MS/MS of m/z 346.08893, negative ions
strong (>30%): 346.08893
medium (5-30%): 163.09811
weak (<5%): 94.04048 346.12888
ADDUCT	[M-H]-
NEUTRAL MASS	347.0971
FORMULA	C16H18ClN5S
FRAGMENTS	163.09811 C8H11N4-
SMILES	Cc1cc(Cl)ccc1NC(=S)N1CCN(c2ncccn2)CC1
INSTRUMENT	Orbitrap ID-X
COLLISION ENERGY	NCE 20
